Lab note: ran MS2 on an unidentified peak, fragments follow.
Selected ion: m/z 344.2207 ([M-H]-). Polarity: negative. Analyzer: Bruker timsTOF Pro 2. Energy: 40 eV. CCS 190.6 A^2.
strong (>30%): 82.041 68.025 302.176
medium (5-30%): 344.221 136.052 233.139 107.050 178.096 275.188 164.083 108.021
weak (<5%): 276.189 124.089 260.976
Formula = C17H27N7O
Name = N-[1-(propan-2-yl)-1H-pyrazol-5-yl]-2-{3-[(1H-1,2,4-triazol-1-yl)methyl]piperidin-1-yl}propanamide
Smiles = CC(C(=O)Nc1ccnn1C(C)C)N1CCCC(Cn2cncn2)C1
